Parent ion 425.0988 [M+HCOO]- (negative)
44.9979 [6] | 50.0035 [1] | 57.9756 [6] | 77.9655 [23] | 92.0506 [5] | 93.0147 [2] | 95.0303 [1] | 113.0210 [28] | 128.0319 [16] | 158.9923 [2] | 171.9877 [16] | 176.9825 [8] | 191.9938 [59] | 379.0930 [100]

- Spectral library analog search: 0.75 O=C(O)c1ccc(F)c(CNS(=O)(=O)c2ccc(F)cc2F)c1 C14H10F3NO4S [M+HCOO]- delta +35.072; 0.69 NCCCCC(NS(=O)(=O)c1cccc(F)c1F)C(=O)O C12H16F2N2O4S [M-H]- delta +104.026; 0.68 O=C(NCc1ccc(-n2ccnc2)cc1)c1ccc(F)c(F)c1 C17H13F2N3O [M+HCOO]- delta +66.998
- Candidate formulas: C18H18F2N2O3S (-0.1 ppm), C26H14F2O (-1.8 ppm), C14H27Cl2FO4S (+3.9 ppm), C13H27ClFO5PS (+4.4 ppm); 81 CHNOPSFCl formulas within 5 ppm
- Elemental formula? C18H18F2N2O3S
- Ring/double-bond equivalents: 10
- Functional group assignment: amide, sulfonamide, benzene ring, piperidine, aryl fluoride
- Putative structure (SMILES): C1CC(C(=O)Nc2ccccc2)CCN1S(=O)(=O)c1cccc(F)c1F
- MS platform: Orbitrap ID-X, MSn scans merged into one pseudo-MS2
- Collision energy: NCE 15/20/40/60 merged
